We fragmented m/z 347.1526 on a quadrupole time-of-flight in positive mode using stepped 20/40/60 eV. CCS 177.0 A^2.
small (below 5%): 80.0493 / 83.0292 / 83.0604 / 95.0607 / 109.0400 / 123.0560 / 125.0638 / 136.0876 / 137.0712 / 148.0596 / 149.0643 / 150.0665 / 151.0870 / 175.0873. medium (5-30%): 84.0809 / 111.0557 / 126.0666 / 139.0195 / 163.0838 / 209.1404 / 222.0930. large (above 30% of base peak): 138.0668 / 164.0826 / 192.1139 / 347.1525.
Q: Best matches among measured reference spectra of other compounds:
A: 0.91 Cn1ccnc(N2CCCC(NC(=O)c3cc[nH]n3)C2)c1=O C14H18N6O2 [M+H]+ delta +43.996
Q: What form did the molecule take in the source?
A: [M+H]+
Q: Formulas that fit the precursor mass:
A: C9H21ClF2N8O2 (+2.7 ppm), C17H19FN4O3 (+3.5 ppm), C15H16F2N8 (-3.7 ppm), C12H25F3N4S2 (-5.6 ppm), C14H25F3O4S (+8.0 ppm); 69 CHNOPSFCl formulas within 10 ppm
Q: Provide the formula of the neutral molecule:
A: C17H19FN4O3
Q: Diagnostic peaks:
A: 84.0809 = tetrahydropyridinium (piperidine type)
Q: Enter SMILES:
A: C1(NC(=O)c2c(O)cccc2F)CCCN(c2nccn(C)c2=O)C1
Q: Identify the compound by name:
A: 2-fluoro-6-hydroxy-N-[1-(4-methyl-3-oxo-3,4-dihydropyrazin-2-yl)piperidin-3-yl]benzamide
